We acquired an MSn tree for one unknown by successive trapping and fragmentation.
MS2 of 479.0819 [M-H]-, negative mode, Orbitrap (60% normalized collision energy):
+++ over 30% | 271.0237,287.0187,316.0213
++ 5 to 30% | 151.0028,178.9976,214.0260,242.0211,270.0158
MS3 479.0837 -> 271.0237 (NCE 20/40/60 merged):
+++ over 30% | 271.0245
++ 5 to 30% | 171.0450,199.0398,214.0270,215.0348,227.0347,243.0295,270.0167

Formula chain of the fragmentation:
C21H19O13- -(C7H12O7)-> C14H7O6-
Question: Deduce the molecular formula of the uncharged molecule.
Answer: C21H20O13
Question: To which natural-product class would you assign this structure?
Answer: Shikimates and Phenylpropanoids / Flavonoids
Question: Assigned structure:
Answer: O=c1c(OC2OC(CO)C(O)C(O)C2O)c(-c2cc(O)c(O)c(O)c2)oc2cc(O)cc(O)c12
Question: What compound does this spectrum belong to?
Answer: myricetin-3-O-hexoside
Question: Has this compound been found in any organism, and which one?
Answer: Betula pubescens, Betula pendula, Vitis vinifera, among others
